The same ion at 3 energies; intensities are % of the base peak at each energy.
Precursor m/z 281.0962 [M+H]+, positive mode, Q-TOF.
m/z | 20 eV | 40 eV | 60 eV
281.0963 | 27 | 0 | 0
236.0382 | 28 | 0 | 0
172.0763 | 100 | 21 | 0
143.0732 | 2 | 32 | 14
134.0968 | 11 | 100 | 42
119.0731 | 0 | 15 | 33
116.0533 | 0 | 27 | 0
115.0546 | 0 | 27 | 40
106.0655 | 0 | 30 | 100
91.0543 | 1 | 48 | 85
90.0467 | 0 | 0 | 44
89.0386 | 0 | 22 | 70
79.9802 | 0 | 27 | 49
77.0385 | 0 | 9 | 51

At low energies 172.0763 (C11H10NO+) dominates the spectrum; 106.0655 (C7H8N+) does so at high energies.
fragments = 236.0382 C11H10NO3S+, 172.0763 C11H10NO+, 143.0732 C10H9N+, 119.0731 C8H9N+, 106.0655 C7H8N+, 91.0543 C7H7+, 90.0467 C7H6+, 89.0386 C7H5+
formula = C13H16N2O3S
smiles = C#CCNC(=O)Cc1ccc(S(=O)(=O)NCC)cc1
